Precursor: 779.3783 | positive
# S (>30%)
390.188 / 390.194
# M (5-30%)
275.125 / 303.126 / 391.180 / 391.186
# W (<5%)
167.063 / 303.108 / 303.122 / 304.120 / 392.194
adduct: [2M+H]+
neutral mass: 389.1838
formula: C21H27NO6
fragments: 390.194 C21H28NO6+
name: 7-hydroxy-5-methoxy-4-methyl-6-[3-methyl-6-(morpholin-4-yl)-6-oxohex-2-en-1-yl]-1,3-dihydro-2-benzofuran-1-one
smiles: COc1c(C)c2c(c(O)c1CC=C(C)CCC(=O)N1CCOCC1)C(=O)OC2
instrument: Bruker timsTOF Pro 2
collision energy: 40 eV
ccs: 261.4
